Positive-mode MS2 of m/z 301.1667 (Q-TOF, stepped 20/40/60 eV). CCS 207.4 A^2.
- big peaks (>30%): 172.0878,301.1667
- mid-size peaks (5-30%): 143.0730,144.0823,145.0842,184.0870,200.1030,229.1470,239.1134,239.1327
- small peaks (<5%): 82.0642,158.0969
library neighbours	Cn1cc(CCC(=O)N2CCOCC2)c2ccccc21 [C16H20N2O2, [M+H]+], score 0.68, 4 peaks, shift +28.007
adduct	[M+H]+
neutral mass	300.1586
formula	C16H20N4O2
fragments	229.1470 C13H17N4+; 184.0870 C11H10N3+; 172.0878 C10H10N3+; 82.0642 C5H8N+
name	2-methoxy-1-{4-[5-(pyridin-4-yl)-1H-pyrazol-3-yl]piperidin-1-yl}ethan-1-one
smiles	COCC(=O)N1CCC(c2cc(-c3ccncc3)[nH]n2)CC1
